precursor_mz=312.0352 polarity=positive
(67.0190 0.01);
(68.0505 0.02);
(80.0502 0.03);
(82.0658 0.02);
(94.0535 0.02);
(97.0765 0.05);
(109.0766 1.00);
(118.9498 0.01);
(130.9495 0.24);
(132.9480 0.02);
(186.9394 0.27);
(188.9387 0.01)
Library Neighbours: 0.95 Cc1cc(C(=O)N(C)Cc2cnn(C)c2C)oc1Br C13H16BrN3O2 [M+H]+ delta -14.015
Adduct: [M+H]+
Formula: C12H14BrN3O2
Precursor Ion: C12H15BrN3O2+
Rdbe: 7
Smiles: Cc1cc(Br)oc1C(=O)NCc1cnn(C)c1C
Name: 5-bromo-N-[(1,5-dimethyl-1H-pyrazol-4-yl)methyl]-3-methylfuran-2-carboxamide
Instrument: Bruker timsTOF Pro 2
Collision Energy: 60 eV
Ccs: 170.0
